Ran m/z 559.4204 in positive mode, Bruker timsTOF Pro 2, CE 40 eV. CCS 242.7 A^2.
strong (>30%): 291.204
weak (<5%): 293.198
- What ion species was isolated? [2M+Na]+
- What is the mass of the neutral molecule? 268.2151
- what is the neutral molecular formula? C15H28N2O2
- Label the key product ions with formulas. 291.204 C15H28N2NaO2+
